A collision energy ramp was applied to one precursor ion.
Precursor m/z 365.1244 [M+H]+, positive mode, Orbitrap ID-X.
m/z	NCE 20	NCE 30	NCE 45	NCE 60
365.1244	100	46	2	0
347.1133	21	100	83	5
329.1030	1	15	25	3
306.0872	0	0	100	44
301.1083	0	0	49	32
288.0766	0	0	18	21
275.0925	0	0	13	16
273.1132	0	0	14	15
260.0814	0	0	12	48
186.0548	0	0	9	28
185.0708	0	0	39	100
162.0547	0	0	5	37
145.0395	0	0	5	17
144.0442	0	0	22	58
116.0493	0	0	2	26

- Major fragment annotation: 347.1133 C19H15N4O3+; 329.1030 C19H13N4O2+; 301.1083 C18H13N4O+; 288.0766 C17H10N3O2+; 275.0925 C16H11N4O+; 273.1132 C17H13N4+
- What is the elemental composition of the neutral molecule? C19H16N4O4
- Compound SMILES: N(c1cccc(C(=O)O)c1)c1nc(C)cc(Nc2ccccc2C(=O)O)n1
